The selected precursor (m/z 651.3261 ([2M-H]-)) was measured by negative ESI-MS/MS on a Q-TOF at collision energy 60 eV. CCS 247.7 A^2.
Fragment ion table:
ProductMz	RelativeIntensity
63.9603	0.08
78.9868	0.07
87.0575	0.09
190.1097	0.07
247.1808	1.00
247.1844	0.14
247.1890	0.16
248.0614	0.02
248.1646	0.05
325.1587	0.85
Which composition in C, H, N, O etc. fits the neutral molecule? C16H26N2O3S. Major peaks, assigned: 325.1587 C16H25N2O3S-, 247.1808 C15H23N2O-, 87.0575 C3H7N2O-, 78.9868 CH3O2S-. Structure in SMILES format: Cc1ccccc1C(CC(C)C)NC(=O)C(C)NS(C)(=O)=O.
